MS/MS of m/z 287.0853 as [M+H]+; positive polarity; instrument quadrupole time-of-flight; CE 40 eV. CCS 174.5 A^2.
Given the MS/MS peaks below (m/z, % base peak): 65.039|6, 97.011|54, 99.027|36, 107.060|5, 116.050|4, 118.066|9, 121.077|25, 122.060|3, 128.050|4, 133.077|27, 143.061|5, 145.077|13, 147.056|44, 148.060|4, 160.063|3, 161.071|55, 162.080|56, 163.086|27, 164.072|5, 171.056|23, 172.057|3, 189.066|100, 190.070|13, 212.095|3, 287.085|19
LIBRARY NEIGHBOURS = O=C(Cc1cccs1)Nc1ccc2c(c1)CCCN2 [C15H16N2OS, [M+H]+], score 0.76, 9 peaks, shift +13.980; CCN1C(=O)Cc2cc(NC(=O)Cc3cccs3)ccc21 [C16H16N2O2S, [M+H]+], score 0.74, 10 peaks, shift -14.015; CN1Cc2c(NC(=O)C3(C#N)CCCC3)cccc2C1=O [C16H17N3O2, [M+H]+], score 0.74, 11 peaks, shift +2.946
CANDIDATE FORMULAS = C15H14N2O2S (+1.5 ppm), C12H12F6O (-4.2 ppm), C11H14N2O7 (-7.3 ppm); 44 CHNOPSFCl formulas within 10 ppm
FORMULA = C15H14N2O2S
FRAGMENTS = 189.066 C10H9N2O2+, 162.080 C9H10N2O+, 161.071 C9H9N2O+, 147.056 C8H7N2O+, 97.011 C5H5S+
SMILES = O=C(Cc1cccs1)Nc1ccc2c(c1)CCC(=O)N2
